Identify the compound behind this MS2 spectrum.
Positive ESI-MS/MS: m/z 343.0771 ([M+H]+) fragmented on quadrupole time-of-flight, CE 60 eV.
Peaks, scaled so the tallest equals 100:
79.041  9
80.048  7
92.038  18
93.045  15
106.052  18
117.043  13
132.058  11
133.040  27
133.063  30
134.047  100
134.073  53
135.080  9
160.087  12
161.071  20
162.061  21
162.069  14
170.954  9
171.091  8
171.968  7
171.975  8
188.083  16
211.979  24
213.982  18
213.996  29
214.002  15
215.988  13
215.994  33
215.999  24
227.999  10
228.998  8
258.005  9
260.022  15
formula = C13H19BrN4O2
smiles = CN(C)CC(=O)Nc1cnc(N2CCOCC2)c(Br)c1
